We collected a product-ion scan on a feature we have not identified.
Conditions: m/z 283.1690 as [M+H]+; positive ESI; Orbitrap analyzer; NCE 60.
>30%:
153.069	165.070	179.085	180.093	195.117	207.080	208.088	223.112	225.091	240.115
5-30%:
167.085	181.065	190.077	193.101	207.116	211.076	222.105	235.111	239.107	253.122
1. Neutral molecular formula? C19H22O2
2. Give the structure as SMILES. CC(C)C1=Cc2ccc3c(c2C(=O)C1=O)CCCC3(C)C
3. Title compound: Miltirone
4. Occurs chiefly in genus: Salvia
